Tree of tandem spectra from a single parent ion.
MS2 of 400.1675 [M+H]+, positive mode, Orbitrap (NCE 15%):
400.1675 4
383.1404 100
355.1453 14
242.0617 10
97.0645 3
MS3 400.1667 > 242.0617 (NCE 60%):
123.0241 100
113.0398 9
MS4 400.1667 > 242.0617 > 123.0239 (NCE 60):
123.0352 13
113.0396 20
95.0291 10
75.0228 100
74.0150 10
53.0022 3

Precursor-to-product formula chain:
C21H23FN3O4+ -(C7H14N2O2)-> C14H9FNO2+ -(C7H5NO)-> C7H4FO+
FORMULA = C21H22FN3O4
SMILES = NC(=O)C1(CNC(=O)c2cccc(NC(=O)c3ccc(F)cc3)c2)CCOCC1
